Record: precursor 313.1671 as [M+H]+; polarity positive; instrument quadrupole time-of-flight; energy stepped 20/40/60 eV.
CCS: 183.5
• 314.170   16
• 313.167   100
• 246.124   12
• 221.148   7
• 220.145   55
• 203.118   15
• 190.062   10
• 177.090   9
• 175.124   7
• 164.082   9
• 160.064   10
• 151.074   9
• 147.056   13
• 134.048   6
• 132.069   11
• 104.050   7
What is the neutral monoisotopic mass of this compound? 312.1586. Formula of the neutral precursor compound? C17H20N4O2. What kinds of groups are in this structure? amide, aniline nitrogen, benzene ring, piperidine. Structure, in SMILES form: NC(=O)c1ccc(NC(=O)c2ccc[nH]2)cc1N1CCCCC1.
